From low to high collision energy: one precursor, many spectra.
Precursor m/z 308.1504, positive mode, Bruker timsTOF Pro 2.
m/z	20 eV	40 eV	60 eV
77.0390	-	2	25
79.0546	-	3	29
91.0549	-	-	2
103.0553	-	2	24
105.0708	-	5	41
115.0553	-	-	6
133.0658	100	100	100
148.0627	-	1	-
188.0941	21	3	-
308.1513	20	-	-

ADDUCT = [M+H]+
FRAGMENTS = 188.0941 C9H10N5+; 133.0658 C9H9O+; 105.0708 C8H9+; 103.0553 C8H7+; 79.0546 C6H7+; 77.0390 C6H5+
FORMULA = C17H17N5O
SMILES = c1cc(CNc2ncnc3c2ncn3C2CC2)cc2c1OCC2
